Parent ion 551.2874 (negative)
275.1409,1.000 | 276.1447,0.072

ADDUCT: [2M-H]-
NEUTRAL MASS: 276.1474
FORMULA: C15H20N2O3
SMILES: O=C(c1cncc(O)c1)N1CCOCC(C2CCC2)C1
INSTRUMENT: Bruker timsTOF Pro 2
COLLISION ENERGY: 40 eV
CCS: 227.5
